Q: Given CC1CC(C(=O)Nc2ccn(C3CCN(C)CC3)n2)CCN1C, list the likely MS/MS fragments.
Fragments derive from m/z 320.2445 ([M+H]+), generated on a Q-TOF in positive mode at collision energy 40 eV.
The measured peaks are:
70.066; 11 (C4H8N+) | 96.081; 3 (C6H10N+) | 98.097; 100 (C6H12N+) | 140.108; 16 (C8H14NO+)
